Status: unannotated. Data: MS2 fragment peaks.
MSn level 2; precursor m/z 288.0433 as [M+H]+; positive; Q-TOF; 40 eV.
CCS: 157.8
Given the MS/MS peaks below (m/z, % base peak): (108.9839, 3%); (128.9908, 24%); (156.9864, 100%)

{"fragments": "156.9864 C7H3ClFO+, 128.9908 C6H3ClF+", "formula": "C12H11ClFNO4", "groups": "carboxylic acid; amide; benzene ring; morpholine; aryl fluoride; aryl chloride", "smiles": "N1(C(=O)c2cc(Cl)ccc2F)CCOCC1C(=O)O"}
